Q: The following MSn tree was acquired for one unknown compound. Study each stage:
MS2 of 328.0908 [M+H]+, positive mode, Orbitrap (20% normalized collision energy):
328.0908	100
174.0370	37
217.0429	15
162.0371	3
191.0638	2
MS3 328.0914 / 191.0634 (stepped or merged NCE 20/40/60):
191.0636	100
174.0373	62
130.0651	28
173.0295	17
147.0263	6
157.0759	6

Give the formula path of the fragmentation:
C17H15FN3OS+, minus C7H4FNO gives C10H11N2S+
Q: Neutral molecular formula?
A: C17H14FN3OS
Q: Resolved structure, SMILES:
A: O=C(NCc1cccnc1-c1cccs1)Nc1ccccc1F
